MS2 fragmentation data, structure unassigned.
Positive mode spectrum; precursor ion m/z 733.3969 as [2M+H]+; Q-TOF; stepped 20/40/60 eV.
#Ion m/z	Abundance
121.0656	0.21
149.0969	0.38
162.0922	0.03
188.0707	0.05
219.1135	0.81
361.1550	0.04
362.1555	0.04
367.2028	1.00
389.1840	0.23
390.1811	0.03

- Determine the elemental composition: C22H26N2O3
- Functional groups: amide, lactam, methoxy, benzene ring
- Candidate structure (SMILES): CCC(c1cccc(OC)c1)N(C)C(=O)c1ccc2c(c1)CCCC(=O)N2
